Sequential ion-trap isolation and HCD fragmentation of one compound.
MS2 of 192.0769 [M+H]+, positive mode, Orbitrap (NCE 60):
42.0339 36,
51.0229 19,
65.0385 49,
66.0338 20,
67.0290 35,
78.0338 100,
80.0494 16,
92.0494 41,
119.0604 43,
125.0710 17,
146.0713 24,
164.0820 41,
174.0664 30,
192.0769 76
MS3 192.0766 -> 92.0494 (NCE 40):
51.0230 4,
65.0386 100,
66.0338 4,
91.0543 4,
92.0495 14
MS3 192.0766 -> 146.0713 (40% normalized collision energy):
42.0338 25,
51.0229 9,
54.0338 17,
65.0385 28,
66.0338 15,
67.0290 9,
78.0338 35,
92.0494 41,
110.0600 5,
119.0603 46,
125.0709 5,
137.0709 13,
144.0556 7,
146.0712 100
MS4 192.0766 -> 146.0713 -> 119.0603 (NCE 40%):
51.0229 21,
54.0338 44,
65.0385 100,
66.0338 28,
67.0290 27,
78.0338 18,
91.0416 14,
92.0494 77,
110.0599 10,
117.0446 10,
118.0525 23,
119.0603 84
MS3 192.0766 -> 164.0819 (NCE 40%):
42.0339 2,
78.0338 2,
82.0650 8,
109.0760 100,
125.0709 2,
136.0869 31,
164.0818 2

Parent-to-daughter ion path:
C9H10N3O2+ -(CH2O2)-> C8H8N3+ -(CHN)-> C7H7N2+
C9H10N3O2+ -(CO)-> C8H10N3O+
FORMULA	C9H9N3O2
SMILES	Cc1cc(C)n2ncc(C(=O)O)c2n1
NAME	5,7-dimethylpyrazolo[1,5-a]pyrimidine-3-carboxylic acid
